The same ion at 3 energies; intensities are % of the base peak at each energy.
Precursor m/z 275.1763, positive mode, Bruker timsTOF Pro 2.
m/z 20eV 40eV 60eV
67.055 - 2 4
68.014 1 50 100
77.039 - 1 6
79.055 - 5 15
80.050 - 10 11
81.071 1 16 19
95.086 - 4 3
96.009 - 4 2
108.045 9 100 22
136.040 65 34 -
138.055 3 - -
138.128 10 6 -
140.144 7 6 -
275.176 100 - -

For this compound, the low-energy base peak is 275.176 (C16H23N2O2+) and the high-energy base peak is 68.014 (C3H2NO+).
Ion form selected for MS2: [M+H]+. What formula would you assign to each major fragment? 138.128 C9H16N+, 136.040 C7H6NO2+, 108.045 C6H6NO+, 81.071 C6H9+, 80.050 C5H6N+, 79.055 C6H7+, 68.014 C3H2NO+. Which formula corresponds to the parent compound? C16H22N2O2. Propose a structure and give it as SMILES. O=C(c1conc1C1CC1)N1CCCC2(CCCC2)C1.
